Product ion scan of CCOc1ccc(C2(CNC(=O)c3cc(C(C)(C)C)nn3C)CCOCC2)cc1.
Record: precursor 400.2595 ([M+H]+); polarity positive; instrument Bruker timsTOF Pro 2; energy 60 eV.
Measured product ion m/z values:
#m/z	Int. %	Ion
165.103	100	C9H13N2O+
107.050	63	C7H7O+
123.092	56	C7H11N2+
83.061	54	C4H7N2+
81.045	46	C4H5N2+
109.040	32	C5H5N2O+
126.067	29	C5H8N3O+
137.108	26	C8H13N2+
182.129	24	C9H16N3O+
138.115	20	C8H14N2+
166.101	19
145.065	15	C10H9O+
121.071	14
194.129	14	C10H16N3O+
122.084	13	C7H10N2+
135.081	13	C9H11O+
147.081	13	C10H11O+
167.106	11
161.096	10	C11H13O+
139.123	10	C8H15N2+
